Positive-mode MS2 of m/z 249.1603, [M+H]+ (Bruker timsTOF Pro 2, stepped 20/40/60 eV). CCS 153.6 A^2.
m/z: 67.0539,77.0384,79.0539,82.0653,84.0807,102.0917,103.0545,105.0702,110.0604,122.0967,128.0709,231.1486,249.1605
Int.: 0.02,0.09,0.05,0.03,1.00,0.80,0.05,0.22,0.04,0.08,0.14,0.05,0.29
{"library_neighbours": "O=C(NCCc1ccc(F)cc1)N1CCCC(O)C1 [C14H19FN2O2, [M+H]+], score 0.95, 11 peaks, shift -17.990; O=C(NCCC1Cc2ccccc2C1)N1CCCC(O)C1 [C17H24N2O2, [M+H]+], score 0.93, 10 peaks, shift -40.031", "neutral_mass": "248.1525", "candidate_formulas": "C14H20N2O2 (+2.2 ppm), C12H25O3P (-4.5 ppm), C9H21ClN6 (+5.6 ppm); 7 CHNOPSFCl formulas within 10 ppm", "formula": "C14H20N2O2", "diagnostic_ions": "84.0807 = tetrahydropyridinium (piperidine type), 77.0384 = phenyl", "rdbe": "6", "smiles": "O=C(NCCc1ccccc1)N1CCCC(O)C1", "name": "3-hydroxy-N-(2-phenylethyl)piperidine-1-carboxamide"}
